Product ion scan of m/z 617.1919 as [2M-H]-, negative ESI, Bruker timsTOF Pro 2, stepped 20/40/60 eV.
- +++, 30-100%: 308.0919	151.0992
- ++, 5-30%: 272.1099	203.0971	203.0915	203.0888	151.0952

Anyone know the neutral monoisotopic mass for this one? 309.0993
Composition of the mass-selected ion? C26H31Cl2N10O4-
The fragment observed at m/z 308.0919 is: C13H15ClN5O2-
Suggest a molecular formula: C13H16ClN5O2
Hydrogen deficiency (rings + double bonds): 8
SMILES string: Cc1noc(Cl)c1CC(=O)N1CCCC(c2nnc[nH]2)C1
